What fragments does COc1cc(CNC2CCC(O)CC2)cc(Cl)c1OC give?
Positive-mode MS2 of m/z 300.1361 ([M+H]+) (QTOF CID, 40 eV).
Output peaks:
DOMINANT (>30%): m/z 185.037 [C9H10ClO2+]
INTERMEDIATE (5-30%): m/z 77.039 [C6H5+] 79.054 [C6H7+] 107.049 [C7H7O+] 120.021 135.044 [C8H7O2+] 141.010 [C7H6ClO+]
MINOR (<5%): m/z 92.026 170.014 [C8H7ClO2+]
CCS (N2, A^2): 176.0
